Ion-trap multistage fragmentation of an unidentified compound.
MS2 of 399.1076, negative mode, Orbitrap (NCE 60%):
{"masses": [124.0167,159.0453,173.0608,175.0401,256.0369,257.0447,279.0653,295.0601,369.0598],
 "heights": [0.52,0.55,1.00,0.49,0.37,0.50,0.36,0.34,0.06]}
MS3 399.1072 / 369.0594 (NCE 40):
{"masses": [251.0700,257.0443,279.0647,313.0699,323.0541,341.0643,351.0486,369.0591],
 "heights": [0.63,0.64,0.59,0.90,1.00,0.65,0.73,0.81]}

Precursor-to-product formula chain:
C21H19O8-, minus C2H6 gives C19H13O8-
Adduct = [M-H]-
Formula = C21H20O8
Name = 4-hydroxy-9-(4-hydroxy-3,5-dimethoxy-phenyl)-5a,6,8a,9-tetrahydro-5H-isobenzofuro[6,5-f][1,3]benzodioxol-8-one
Smiles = C1OC(=O)C2C1Cc1c(cc3c(c1O)OCO3)C2c1cc(OC)c(O)c(OC)c1
